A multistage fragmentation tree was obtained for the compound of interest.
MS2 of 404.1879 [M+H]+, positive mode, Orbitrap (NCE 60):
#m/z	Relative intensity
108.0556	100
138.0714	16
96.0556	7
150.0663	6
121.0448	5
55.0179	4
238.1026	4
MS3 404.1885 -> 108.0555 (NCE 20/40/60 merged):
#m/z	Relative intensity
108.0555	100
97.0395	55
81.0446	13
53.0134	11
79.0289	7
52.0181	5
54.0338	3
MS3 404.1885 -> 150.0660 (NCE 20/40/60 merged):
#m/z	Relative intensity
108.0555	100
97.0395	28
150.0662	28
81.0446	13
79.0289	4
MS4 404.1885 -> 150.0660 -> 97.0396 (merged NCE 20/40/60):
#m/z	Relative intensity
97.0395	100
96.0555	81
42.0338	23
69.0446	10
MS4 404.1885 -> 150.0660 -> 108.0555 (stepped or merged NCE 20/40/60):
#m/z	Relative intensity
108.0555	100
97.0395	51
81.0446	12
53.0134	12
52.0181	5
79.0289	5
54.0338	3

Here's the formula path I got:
C23H23FN5O+ -(C18H17FN2O)-> C5H6N3+
C23H23FN5O+ -(C16H15FN2)-> C7H8N3O+ -(C3H3N)-> C4H5N2O+
C23H23FN5O+ -(C16H15FN2)-> C7H8N3O+ -(C2H2O)-> C5H6N3+
Write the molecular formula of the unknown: C23H22FN5O. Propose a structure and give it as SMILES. O=C(CCNc1ncccn1)NCC(c1ccc(F)cc1)c1c[nH]c2ccccc12.
